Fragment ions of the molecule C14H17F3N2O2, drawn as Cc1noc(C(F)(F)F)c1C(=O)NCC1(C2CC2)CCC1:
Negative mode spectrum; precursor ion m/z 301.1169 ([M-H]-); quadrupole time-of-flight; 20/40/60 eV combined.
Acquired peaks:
mz=65.9982 int=2; mz=68.9952 int=7 (CF3-); mz=87.9991 int=2; mz=92.9944 int=3; mz=115.0538 int=3; mz=150.0172 int=100 (C5H3F3NO-); mz=301.1185 int=5 (C14H16F3N2O2-)
